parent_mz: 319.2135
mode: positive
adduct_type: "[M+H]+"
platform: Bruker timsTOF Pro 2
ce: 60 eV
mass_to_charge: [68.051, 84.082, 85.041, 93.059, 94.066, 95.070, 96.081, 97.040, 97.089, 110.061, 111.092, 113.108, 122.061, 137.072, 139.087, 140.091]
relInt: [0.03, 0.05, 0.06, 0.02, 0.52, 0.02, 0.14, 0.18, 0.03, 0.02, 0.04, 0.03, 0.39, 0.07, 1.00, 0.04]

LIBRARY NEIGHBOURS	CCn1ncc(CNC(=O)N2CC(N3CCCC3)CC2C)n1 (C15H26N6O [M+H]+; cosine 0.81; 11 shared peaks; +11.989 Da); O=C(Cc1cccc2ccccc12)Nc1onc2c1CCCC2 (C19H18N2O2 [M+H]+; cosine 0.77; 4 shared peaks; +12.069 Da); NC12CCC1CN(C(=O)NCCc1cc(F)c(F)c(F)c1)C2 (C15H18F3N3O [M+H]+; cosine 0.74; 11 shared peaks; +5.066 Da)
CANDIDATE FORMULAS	C14H27FN4O3 (-1.6 ppm), C17H26N4O2 (+2.0 ppm), C12H27ClN8 (+4.7 ppm), C16H30O6 (+6.2 ppm), C12H24F2N8 (-9.4 ppm); 13 CHNOPSFCl formulas within 10 ppm
FORMULA	C17H26N4O2
SMILES	CC1CC(N2CCCC2)CN1C(=O)NCc1cnc(C2CC2)o1
